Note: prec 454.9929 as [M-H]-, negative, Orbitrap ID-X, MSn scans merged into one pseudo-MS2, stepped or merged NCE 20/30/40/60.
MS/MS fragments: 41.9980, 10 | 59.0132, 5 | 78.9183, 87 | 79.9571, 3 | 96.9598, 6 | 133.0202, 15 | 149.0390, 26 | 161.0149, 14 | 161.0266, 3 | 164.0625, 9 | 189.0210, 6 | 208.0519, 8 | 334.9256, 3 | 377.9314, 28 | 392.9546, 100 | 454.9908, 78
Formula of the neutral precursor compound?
C17H15BrClFN4O3
Interpreted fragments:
392.9546 C15H8BrClFN4O-, 164.0625 C8H7FN3-, 78.9183 Br-, 59.0132 C2H3O2-, 41.9980 CNO-
Notable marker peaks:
78.9183 = bromide; 41.9980 = cyanate
What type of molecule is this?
Organoheterocyclic compounds > Benzimidazoles
Which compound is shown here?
Selumetinib
Write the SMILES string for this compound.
Cn1cnc2c(F)c(Nc3ccc(Br)cc3Cl)c(C(=O)NOCCO)cc21
